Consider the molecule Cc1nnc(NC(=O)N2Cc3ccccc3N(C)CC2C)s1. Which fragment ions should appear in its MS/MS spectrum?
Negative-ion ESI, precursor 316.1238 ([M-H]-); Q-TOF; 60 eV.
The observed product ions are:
MZ	rel. int.
68.014	0.07
72.987	0.16
82.018	0.15
106.066	0.70
114.012	0.37
116.050	0.94
118.063	0.09
118.068	0.09
124.051	0.18
130.066	0.20
131.063	0.08
134.098	0.18
142.066	0.07
144.081	0.08
175.123	1.00
243.125	0.94
